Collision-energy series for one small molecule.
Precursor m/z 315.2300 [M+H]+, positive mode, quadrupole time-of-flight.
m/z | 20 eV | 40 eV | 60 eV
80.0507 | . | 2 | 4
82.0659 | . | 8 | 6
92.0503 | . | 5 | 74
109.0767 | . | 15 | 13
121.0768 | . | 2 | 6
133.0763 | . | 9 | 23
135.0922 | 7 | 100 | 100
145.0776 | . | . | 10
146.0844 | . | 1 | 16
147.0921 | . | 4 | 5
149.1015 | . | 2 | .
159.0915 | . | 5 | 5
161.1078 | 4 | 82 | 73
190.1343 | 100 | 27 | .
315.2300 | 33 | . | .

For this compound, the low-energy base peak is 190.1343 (C11H16N3+) and the high-energy base peak is 135.0922 (C8H11N2+).
What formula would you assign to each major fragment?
190.1343 C11H16N3+, 161.1078 C10H13N2+, 146.0844 C9H10N2+, 145.0776 C9H9N2+, 135.0922 C8H11N2+, 133.0763 C8H9N2+, 109.0767 C6H9N2+, 92.0503 C6H6N+
Suggest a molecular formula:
C17H26N6
Can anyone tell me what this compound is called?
1-[(5-methyl-4-propyl-4H-1,2,4-triazol-3-yl)methyl]-4-(4-methylpyridin-2-yl)piperazine
Connectivity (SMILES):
n1nc(CN2CCN(c3cc(C)ccn3)CC2)n(CCC)c1C
